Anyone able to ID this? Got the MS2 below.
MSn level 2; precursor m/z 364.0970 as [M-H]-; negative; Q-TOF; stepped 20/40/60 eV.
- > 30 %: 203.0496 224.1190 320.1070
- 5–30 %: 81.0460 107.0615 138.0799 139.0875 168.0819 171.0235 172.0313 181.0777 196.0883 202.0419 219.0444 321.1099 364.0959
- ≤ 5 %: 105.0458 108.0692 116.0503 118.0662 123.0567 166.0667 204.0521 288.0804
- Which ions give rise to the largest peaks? 320.1070 C15H18N3O3S-; 203.0496 C7H11N2O3S-; 171.0235 C6H7N2O2S-; 138.0799 C7H10N2O-; 107.0615 C6H7N2-
- Which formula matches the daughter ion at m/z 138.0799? C7H10N2O-
- What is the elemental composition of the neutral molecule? C16H19N3O5S
- Please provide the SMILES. COCn1nc(C)c(S(=O)(=O)N2CCc3cccc(C(=O)O)c32)c1C
- Which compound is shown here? 1-{[1-(methoxymethyl)-3,5-dimethyl-1H-pyrazol-4-yl]sulfonyl}-2,3-dihydro-1H-indole-7-carboxylic acid
